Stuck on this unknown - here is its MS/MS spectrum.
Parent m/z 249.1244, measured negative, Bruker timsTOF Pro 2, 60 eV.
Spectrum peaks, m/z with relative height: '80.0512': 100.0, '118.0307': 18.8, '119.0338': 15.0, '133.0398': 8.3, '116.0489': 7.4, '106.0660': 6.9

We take [M-H]-, so the intact neutral weighs 249.1244 + 1.0073 = 250.1317 Da.
My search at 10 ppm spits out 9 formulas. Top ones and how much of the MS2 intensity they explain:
C13H18N2O3 -0.3 ppm, 90%
C11H20F2N2S +0.6 ppm, 78%
C7H19N6O2P +3.9 ppm, 88%
C10H19FN2O4 -4.8 ppm, 86%
Tie-break: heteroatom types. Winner C13H18N2O3 (-0.3 ppm, RDBE 6); runner-up C7H19N6O2P needs more element kinds.
So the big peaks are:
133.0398 C7H5N2O-, loss of C6H12O2
118.0307 C7H4NO-, loss of C6H13NO2
116.0489 C8H6N-, loss of C5H11NO3
106.0660 C7H8N-, loss of C6H9NO3
80.0512 C5H6N-, loss of C8H11NO3
Fragment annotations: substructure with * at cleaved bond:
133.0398 *CN(*)C(=O)c1cccn1C
80.0512 *c1cccn1C
Identified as 3-[N-cyclopropyl-1-(1-methyl-1H-pyrrol-2-yl)formamido]-2-methylpropanoic acid (C13H18N2O3); SMILES: CC(CN(C(=O)c1cccn1C)C1CC1)C(=O)O
